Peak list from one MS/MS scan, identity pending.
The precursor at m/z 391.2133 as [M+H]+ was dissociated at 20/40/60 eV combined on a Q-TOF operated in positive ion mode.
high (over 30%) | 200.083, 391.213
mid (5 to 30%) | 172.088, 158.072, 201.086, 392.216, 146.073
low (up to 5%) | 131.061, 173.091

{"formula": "C23H26N4O2", "smiles": "c1cccc(-n2cnnc2CCC(=O)N2CCC(c3ccccc3)C(CO)C2)c1"}
